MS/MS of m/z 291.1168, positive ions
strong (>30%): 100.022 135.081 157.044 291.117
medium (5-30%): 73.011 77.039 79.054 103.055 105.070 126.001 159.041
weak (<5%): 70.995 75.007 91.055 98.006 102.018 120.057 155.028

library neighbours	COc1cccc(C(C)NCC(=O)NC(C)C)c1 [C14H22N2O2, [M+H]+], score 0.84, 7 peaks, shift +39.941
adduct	[M+H]+
neutral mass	290.1089
formula	C15H18N2O2S
fragments	157.044 C6H9N2OS+; 135.081 C9H11O+; 100.022 C4H6NS+
smiles	O(C)c1ccccc1C(C)N(C)C(=O)c1scnc1C
instrument	Bruker timsTOF Pro 2
collision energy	stepped 20/40/60 eV
ccs	165.6
